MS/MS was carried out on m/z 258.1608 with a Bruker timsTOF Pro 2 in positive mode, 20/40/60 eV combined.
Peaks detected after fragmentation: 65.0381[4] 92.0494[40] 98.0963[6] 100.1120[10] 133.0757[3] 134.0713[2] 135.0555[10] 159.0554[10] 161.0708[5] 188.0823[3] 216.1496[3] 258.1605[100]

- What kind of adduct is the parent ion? [M+H]+
- What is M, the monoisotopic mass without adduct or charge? 257.1528
- Propose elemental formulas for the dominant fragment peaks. 161.0708 C9H9N2O+; 159.0554 C9H7N2O+; 100.1120 C6H14N+; 98.0963 C6H12N+; 65.0381 C5H5+
- Mass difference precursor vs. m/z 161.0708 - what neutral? C6H11N
- Suggest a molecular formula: C15H19N3O
- SMILES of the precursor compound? Cc1ccc2nc(N3CCC(C)CC3)cc(=O)n2c1
- Library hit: 7-methyl-2-(4-methylpiperidin-1-yl)-4H-pyrido[1,2-a]pyrimidin-4-one
